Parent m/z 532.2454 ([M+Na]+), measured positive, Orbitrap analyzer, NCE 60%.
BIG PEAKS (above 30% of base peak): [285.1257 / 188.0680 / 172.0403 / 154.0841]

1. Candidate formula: C25H39N3O6S
2. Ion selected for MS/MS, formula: C25H39N3NaO6S+
3. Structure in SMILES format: CSCCC(NC(=O)OC(C)(C)C)C(=O)NC(CC(C)C)C(=O)NC(Cc1ccccc1)C(=O)O
4. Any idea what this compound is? Boc-Met-Leu-Phe-OH
